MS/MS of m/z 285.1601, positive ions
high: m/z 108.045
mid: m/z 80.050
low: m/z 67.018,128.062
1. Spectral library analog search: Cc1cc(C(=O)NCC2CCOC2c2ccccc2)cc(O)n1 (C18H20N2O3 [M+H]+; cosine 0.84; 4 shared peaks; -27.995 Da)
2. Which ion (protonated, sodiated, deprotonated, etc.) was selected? [M+H]+
3. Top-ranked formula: C17H20N2O2
4. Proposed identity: 2-methyl-N-{[(2S,3R)-2-phenyloxolan-3-yl]methyl}-1H-pyrrole-3-carboxamide
5. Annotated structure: c1ccc(C2OCCC2CNC(=O)c2cc[nH]c2C)cc1
6. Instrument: Bruker timsTOF Pro 2
7. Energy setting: 60 eV
8. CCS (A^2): 167.2
